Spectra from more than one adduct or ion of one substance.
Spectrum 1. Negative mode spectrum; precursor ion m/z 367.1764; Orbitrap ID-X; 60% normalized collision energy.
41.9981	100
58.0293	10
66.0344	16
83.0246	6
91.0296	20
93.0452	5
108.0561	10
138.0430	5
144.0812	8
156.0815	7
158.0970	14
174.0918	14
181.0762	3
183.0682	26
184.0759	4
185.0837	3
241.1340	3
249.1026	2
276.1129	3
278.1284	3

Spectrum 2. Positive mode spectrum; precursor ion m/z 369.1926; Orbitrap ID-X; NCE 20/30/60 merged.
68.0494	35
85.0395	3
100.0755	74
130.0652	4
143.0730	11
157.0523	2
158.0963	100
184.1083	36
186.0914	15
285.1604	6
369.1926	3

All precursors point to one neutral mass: 368.1837 from 367.1764 as [M-H]-, 368.1853 from 369.1926 as [M+H]+.
What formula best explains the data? C20H24N4O3. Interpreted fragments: from the [M-H]- precursor, 174.0918 C11H12NO-; 158.0970 C11H12N-; 91.0296 C5H3N2-; 66.0344 C4H4N-; 41.9981 CNO-. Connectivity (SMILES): CCc1cccc2c(CC(=O)N3CC(OC)CC3c3nnc(C)o3)c[nH]c12.
